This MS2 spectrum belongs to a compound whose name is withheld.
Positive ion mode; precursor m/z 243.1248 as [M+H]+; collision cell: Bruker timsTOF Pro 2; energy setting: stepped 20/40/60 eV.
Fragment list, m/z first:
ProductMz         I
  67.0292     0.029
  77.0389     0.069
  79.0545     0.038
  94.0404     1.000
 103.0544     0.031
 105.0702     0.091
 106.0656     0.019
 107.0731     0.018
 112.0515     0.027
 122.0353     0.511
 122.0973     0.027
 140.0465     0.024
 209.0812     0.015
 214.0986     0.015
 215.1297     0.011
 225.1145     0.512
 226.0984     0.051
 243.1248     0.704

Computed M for [M+H]+: 243.1248 - 1.0073 = 242.1175
Candidates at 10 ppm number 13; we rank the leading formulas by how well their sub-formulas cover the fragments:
C13H14N4O +3.1 ppm, 97%
C10H15FN4O2 -1.6 ppm, 96%
C5H16ClFN8 +2.0 ppm, 34%
In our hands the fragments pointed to C13H14N4O: +3.1 ppm, RDBE 9.
MS2 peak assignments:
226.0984 C13H12N3O+, loss of ammonia (H3N)
225.1145 C13H13N4+, loss of water (H2O)
122.0353 C5H4N3O+, loss of C8H11N
105.0702 C8H9+, loss of C5H6N4O
103.0544 C8H7+, loss of C5H8N4O
94.0404 C4H4N3+, loss of C9H11NO
77.0389 C6H5+, loss of C7H10N4O; phenyl
Correct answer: c1c(C)cc(NC(=O)c2nccnc2N)cc1C with formula C13H14N4O
